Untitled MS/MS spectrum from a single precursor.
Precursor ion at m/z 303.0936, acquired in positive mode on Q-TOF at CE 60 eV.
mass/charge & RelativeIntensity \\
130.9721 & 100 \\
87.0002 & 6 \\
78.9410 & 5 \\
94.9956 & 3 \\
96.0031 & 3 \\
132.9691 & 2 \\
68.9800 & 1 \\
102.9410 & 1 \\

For [M+H]+ the neutral molecule weighs 303.0936 - 1.0073 = 302.0863.
Within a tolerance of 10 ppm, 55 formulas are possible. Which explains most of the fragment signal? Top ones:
C9H20FN2O4PS -0.7 ppm, 100%
C13H19ClN2O2S +2.5 ppm, 99%
C12H19N2O3PS +3.1 ppm, 100%
Explained-intensity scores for C13H19ClN2O2S and C12H19N2O3PS are indistinguishable; the molecular formula is C13H19ClN2O2S (+2.5 ppm, RDBE 5).
Breaking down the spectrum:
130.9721 C5H4ClS+, loss of C8H16N2O2
94.9956 C5H3S+, loss of C8H17ClN2O2
The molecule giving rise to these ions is CCC(NCc1sccc1Cl)C(=O)N1CCOCC1 (C13H19ClN2O2S).
